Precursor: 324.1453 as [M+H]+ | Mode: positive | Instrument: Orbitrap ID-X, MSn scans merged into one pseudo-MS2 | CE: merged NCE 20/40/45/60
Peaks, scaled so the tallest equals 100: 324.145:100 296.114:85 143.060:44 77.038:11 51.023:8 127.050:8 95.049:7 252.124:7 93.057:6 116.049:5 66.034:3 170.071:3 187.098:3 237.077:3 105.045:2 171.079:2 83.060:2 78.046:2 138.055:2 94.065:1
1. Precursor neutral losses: C2H4 (ethylene) to 296.114
2. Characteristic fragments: 77.038 = phenyl
3. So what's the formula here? C17H17N5O2
4. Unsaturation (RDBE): 12
5. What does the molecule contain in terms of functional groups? ester, aniline nitrogen, benzene ring, pyrazole, pyrimidine
6. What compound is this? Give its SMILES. c1c(Nc2ccccc2)ncnc1-n1ncc(C(=O)OCC)c1C
7. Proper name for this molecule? ethyl 1-(6-anilino-4-pyrimidinyl)-5-methyl-1H-pyrazole-4-carboxylate
